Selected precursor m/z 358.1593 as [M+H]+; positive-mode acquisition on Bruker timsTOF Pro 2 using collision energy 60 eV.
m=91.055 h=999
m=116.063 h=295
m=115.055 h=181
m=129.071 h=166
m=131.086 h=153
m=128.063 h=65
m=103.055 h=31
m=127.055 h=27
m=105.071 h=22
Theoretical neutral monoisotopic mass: 357.1511
Which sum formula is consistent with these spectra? C19H23N3O2S
The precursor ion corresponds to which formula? C19H24N3O2S+
Major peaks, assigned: 131.086 C10H11+, 129.071 C10H9+, 128.063 C10H8+, 116.063 C9H8+, 115.055 C9H7+, 103.055 C8H7+, 91.055 C7H7+
What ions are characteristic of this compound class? 91.055 = benzyl/tropylium
Candidate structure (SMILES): O=S(=O)(c1cccnc1)N1CCN(Cc2ccccc2C2CC2)CC1
What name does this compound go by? 1-[(2-cyclopropylphenyl)methyl]-4-(pyridine-3-sulfonyl)piperazine
